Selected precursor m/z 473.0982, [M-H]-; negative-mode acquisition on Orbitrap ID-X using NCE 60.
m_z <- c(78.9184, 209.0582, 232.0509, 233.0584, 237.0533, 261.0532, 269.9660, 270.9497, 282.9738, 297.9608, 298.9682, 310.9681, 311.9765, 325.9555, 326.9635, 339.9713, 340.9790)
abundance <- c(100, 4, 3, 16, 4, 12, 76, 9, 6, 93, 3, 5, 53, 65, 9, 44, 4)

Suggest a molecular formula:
C22H24BrFN4O2
What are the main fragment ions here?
339.9713 C15H7BrN3O2-; 326.9635 C14H6BrN3O2-; 325.9555 C14H5BrN3O2-; 311.9765 C14H7BrN3O-; 78.9184 Br-
Compound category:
Benzodiazines
SMILES:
COc1cc2c(Nc3ccc(Br)cc3F)ncnc2cc1OCC1CCN(C)CC1
Putative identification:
Vandetanib
